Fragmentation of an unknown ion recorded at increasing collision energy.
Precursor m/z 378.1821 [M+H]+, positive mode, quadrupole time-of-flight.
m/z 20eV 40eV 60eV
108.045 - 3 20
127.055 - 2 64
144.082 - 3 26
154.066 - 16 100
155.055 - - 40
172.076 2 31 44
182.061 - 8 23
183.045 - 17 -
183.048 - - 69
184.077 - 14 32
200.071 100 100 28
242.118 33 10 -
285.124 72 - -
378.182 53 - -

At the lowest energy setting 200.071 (C12H10NO2+) is the base peak; at the highest, 154.066 (C11H8N+) is.
{"fragments": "285.124 C16H17N2O3+; 242.118 C15H16NO2+; 200.071 C12H10NO2+; 184.077 C12H10NO+; 183.045 C12H7O2+; 182.061 C12H8NO+; 172.076 C11H10NO+; 154.066 C11H8N+", "formula": "C22H23N3O3", "smiles": "CCCOc1ccccc1Oc1ncccc1CNC(=O)Nc1ccccc1"}
